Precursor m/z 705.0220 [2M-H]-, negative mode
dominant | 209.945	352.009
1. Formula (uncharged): C12H16ClNO5S2
2. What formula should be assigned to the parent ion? C24H31Cl2N2O10S4-
3. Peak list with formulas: 352.009 C12H15ClNO5S2-, 209.945 C5H5ClNO2S2-
4. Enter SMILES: Cc1cc(S(=O)(=O)NCC2(C(=O)O)CCOCC2)sc1Cl
5. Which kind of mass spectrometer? Bruker timsTOF Pro 2
6. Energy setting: 40 eV
7. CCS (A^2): 239.2
